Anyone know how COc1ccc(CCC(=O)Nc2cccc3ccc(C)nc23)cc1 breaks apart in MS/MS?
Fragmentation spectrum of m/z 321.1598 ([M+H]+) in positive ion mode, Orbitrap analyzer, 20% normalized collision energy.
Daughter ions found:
121.0647 <147> [C8H9O+] 159.0914 <957> [C10H11N2+] 303.1489 <544> [C20H19N2O+] 321.1594 <999> [C20H21N2O2+]
